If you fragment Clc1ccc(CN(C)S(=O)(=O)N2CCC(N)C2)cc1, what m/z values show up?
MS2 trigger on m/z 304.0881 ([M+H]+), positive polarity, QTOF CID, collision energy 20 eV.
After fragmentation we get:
# 30-100%
125.0159 [C7H6Cl+]	211.1003
# 5-30%
149.0381 [C4H9N2O2S+]	304.0887 [C12H19ClN3O2S+]
# 0-5%
156.0583	273.0468 [C11H14ClN2O2S+]
CCS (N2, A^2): 166.9
